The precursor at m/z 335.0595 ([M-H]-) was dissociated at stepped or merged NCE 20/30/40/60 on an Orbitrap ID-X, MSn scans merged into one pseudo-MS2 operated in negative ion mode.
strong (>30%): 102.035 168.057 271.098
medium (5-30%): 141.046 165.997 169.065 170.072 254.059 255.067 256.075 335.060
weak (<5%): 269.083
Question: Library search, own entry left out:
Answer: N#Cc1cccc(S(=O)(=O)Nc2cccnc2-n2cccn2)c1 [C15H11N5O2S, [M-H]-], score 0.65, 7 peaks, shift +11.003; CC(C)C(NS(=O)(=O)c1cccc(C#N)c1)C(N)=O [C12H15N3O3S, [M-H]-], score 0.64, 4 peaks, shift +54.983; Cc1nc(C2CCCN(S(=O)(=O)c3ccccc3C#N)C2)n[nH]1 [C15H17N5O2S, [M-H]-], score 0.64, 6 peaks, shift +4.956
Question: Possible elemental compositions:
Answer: C11H15Cl2FN6O (-0.2 ppm), C14H10F2N4O4 (-0.7 ppm), C9H22ClN2O5PS (-2.3 ppm), C17H12N4O2S (-3.9 ppm), C14H13ClF4N2O (+4.5 ppm); 54 CHNOPSFCl formulas within 5 ppm
Question: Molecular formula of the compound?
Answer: C17H12N4O2S
Question: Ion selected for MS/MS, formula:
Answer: C17H11N4O2S-
Question: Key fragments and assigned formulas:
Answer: 170.072 C10H8N3-, 169.065 C10H7N3-, 168.057 C10H6N3-, 165.997 C7H4NO2S-, 102.035 C7H4N-
Question: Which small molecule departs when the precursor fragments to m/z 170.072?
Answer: C7H3NO2S
Question: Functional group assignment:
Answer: aniline nitrogen, nitrile, sulfonamide, benzene ring, indole
Question: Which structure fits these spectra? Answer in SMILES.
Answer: c1ccc(S(=O)(=O)Nc2ccc(C)c3c(C#N)c[nH]c23)cc1C#N
